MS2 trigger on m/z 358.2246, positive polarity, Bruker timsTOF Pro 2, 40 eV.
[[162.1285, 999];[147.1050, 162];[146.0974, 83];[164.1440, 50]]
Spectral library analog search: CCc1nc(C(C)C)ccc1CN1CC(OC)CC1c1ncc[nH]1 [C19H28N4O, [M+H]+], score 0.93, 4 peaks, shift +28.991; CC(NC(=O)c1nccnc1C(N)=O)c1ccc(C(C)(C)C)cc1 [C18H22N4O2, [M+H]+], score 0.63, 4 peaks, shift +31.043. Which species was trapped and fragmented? [M+H]+. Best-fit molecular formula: C19H27N5O2. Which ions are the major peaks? 162.1285 C11H16N+, 147.1050 C10H13N+, 146.0974 C10H12N+. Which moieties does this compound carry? tertiary amine; pyridine; pyrrolidine. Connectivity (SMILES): CCc1nc(C(C)C)ccc1CN1CC2COCC2(c2nnc(N)o2)C1.
